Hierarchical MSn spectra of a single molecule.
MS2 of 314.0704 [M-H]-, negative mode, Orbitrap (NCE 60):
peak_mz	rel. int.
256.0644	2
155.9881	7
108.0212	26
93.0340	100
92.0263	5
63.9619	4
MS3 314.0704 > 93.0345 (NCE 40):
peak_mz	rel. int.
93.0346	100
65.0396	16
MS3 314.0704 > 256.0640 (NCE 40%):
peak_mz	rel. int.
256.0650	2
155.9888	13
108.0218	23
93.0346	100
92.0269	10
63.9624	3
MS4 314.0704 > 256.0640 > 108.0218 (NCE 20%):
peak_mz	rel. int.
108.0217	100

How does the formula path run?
C13H16NO6S- -(C7H11NO5S)-> C6H5O-
C13H16NO6S- -(C2H2O2)-> C11H14NO4S-
Q: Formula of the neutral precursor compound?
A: C13H17NO6S
Q: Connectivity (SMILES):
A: c1cc(S(=O)(=O)NC2(C)CCOC2)ccc1OCC(=O)O
